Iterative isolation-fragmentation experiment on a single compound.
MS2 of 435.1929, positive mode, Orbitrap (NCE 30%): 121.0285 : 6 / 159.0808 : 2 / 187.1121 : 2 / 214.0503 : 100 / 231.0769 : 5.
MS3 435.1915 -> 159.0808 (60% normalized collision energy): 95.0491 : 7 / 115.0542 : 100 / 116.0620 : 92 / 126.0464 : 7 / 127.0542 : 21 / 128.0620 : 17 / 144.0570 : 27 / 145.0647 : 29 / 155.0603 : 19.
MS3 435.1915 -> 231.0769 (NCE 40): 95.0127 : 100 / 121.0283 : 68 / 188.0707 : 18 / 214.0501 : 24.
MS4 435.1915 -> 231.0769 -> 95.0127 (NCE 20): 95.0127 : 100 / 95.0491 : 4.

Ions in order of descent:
C25H27N2O5+ -(C14H16N2O4)-> C11H11O+
C25H27N2O5+ -(C13H16O2)-> C12H11N2O3+ -(C7H8N2O)-> C5H3O2+
1. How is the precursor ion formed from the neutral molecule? [M+H]+
2. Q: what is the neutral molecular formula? C25H26N2O5
3. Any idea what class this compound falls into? Benzenoids > Benzene and substituted derivatives > Anilides
4. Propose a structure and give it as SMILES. COc1ccc(C2(CNC(=O)c3ccc(NC(=O)c4ccco4)cc3)CCOCC2)cc1
5. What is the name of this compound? JW 55
